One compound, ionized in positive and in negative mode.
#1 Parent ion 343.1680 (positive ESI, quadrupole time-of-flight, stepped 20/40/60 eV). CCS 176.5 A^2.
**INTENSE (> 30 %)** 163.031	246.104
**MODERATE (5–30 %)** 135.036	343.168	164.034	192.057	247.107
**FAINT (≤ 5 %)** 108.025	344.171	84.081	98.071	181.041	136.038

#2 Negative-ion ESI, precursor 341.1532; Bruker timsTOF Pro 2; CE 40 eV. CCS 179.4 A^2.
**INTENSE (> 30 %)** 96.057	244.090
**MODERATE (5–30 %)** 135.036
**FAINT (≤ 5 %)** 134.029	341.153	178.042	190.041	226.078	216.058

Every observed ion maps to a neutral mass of 342.1607 from 343.1680 as [M+H]+; 342.1605 from 341.1532 as [M-H]-.
{"formula": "C17H19FN6O", "fragments": "from the [M-H]- precursor, 244.090 C13H11FN3O-; 178.042 C8H5FN3O-; 135.036 C7H4FN2-; 134.029 C7H3FN2-; 96.057 C4H6N3-", "smiles": "n1(C2CCCN(C(=O)c3cc(F)cc4[nH]cnc34)C2)nc(C)nc1C"}
